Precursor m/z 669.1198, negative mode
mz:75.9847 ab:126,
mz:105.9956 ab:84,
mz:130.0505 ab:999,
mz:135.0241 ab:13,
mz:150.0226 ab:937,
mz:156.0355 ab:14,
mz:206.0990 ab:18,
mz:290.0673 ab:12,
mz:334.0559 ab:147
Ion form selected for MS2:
[2M-H]-
Which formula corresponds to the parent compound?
C13H15F2NO5S
Label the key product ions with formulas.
150.0226 C4H8NO3S-, 75.9847 CH2NOS-
Which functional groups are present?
carboxylic acid, sulfonamide, benzene ring, morpholine, aryl fluoride
Elucidated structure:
O=C(O)C1CN(S(=O)(=O)CCc2c(F)cccc2F)CCO1
Name:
4-[2-(2,6-difluorophenyl)ethanesulfonyl]morpholine-2-carboxylic acid
Which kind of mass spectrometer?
Bruker timsTOF Pro 2
Which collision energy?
60 eV
CCS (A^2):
239.8
